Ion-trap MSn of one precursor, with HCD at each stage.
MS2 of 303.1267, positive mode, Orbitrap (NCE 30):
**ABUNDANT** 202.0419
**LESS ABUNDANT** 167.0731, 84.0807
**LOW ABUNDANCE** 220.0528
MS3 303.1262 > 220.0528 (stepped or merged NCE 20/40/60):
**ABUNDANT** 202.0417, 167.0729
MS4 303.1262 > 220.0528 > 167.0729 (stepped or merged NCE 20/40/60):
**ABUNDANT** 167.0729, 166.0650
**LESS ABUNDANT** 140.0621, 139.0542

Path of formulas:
C17H20ClN2O+ -(C5H9N)-> C12H11ClNO+ -(ClH2O)-> C12H9N+
Question: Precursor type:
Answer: [M+H]+
Question: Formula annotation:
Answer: C17H19ClN2O
Question: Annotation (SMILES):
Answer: Clc1ccc(C(OC2CCNCC2)c2ccccn2)cc1
